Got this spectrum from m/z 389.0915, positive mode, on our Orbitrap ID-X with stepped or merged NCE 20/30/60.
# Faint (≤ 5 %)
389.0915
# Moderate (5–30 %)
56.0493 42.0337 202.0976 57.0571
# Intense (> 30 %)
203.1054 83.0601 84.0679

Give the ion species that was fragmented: [M+H]+
From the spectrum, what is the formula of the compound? C17H16N4O5S
Putative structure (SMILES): Cc1c(NS(=O)(=O)c2ccccc2[N+](=O)[O-])c(=O)n(-c2ccccc2)n1C
